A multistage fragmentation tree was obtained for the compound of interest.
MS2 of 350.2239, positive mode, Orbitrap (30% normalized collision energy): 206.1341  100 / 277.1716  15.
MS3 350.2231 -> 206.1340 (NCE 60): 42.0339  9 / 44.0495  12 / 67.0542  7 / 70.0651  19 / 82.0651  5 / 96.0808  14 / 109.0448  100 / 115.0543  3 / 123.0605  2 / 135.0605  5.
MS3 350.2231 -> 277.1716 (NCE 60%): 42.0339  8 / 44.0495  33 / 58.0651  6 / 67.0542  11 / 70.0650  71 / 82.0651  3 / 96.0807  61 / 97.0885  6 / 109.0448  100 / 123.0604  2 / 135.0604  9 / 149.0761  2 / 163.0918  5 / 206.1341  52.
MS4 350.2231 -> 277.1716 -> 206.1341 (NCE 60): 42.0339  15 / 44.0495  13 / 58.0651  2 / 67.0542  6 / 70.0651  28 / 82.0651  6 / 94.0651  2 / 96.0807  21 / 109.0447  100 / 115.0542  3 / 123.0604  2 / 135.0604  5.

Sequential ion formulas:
C19H29FN3O2+ -(C6H12N2O2)-> C13H17FN+
C19H29FN3O2+ -(C3H7NO)-> C16H22FN2O+ -(C3H5NO)-> C13H17FN+
Question: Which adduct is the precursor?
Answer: [M+H]+
Question: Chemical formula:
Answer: C19H28FN3O2
Question: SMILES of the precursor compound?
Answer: CC(NC(=O)CN1CCC(Cc2cccc(F)c2)CC1)C(=O)N(C)C
